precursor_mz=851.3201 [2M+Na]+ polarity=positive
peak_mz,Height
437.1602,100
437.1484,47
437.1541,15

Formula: C22H21F3N4O
Instrument: Bruker timsTOF Pro 2
Collision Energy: 20 eV
Ccs: 268.6
